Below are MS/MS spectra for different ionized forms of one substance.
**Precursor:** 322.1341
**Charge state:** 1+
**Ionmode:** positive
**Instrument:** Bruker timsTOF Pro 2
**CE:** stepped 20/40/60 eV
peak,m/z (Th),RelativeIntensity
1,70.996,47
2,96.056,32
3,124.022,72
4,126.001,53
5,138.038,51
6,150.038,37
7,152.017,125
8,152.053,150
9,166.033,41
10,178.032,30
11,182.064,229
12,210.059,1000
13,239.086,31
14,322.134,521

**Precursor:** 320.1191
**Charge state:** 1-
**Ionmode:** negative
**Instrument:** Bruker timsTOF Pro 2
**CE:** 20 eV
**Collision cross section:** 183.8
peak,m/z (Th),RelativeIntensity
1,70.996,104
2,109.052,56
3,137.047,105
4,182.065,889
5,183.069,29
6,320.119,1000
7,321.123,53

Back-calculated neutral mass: 321.1268 from 322.1341 as [M+H]+; 321.1264 from 320.1191 as [M-H]-.
Based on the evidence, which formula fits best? C14H19N5O2S. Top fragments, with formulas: from the [M-H]- precursor, 182.065 C9H12NOS-, 137.047 C5H5N4O-, 109.052 C4H5N4-. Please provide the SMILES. Cc1nc(C2CCCOC2)sc1C(=O)NCc1nncn1C.
